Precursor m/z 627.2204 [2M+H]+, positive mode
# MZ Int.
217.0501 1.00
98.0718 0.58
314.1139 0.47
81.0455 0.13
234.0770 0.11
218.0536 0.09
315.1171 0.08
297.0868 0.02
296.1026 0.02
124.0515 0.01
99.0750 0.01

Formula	C16H15N3O4
Fragments	314.1139 C16H16N3O4+, 217.0501 C12H9O4+, 98.0718 C4H8N3+
Smiles	COc1ccc2c(CC(=O)NCc3cc[nH]n3)cc(=O)oc2c1
Instrument	Bruker timsTOF Pro 2
Collision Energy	40 eV
Ccs	224.7
